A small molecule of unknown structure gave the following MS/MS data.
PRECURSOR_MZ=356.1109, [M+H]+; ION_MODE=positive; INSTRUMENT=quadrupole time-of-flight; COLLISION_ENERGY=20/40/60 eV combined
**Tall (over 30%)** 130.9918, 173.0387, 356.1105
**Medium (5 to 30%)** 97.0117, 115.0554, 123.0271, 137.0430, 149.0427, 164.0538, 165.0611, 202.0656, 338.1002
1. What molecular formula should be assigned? C15H21N3O3S2
2. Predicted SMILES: CC(C)n1cc(S(=O)(=O)N2CC(CO)C(c3ccsc3)C2)cn1
3. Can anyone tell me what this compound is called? (1-{[1-(propan-2-yl)-1H-pyrazol-4-yl]sulfonyl}-4-(thiophen-3-yl)pyrrolidin-3-yl)methanol
